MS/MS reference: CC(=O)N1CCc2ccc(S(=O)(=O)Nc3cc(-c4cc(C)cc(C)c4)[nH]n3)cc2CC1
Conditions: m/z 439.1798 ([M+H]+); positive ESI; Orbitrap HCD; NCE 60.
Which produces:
strong (>30%): 187.1105
medium (5-30%): 144.0807 162.0914 186.1026
weak (<5%): 130.0649 131.0729 145.0886 146.0965 158.0963 172.0869
